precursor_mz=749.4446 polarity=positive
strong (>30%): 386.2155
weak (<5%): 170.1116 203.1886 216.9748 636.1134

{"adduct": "[2M+Na]+", "formula": "C18H29N5O3", "fragments": "386.2155 C18H29N5NaO3+", "groups": "amide; methoxy; tertiary amine; piperidine; pyrrolidine", "smiles": "COC1CC(c2nc(C)no2)N(CC(=O)NC2CCN(C3CC3)CC2)C1", "instrument": "Bruker timsTOF Pro 2", "collision_energy": "40 eV", "ccs": "281.2"}
